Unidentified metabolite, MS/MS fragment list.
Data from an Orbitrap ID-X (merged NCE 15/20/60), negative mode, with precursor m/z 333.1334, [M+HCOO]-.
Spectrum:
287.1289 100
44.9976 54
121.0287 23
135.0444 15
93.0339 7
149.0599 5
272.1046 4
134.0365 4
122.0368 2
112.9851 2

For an [M+HCOO]- ion, the uncharged species has mass 333.1334 - 44.9982 = 288.1352 Da.
Note: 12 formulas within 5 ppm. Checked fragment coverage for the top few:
C11H21N4O3P +0.2 ppm, 53%
C12H21ClN4O2 -0.4 ppm, 53%
C17H20O4 -3.3 ppm, 53%
Parsimony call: C17H20O4 (-3.3 ppm, RDBE 8) beats C11H21N4O3P, which covers the fragments equally but needs more heteroatom kinds.
With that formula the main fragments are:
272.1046 C16H16O4-, loss of C2H5O2
149.0599 C9H9O2-, loss of C9H12O4
135.0444 C8H7O2-, loss of C10H14O4
134.0365 C8H6O2-, loss of C10H15O4
121.0287 C7H5O2-, loss of C11H16O4
93.0339 C6H5O-, loss of C12H16O5
Substructure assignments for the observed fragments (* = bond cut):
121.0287 *C(O)c1cccc(O)c1
93.0339 *c1cccc(O)c1
Structure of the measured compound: (R)-3-(3-(3,4-DIMETHOXYPHENYL)-1-HYDROXYPROPYL)PHENOL, C17H20O4, COc1ccc(CCC(O)c2cccc(O)c2)cc1OC.
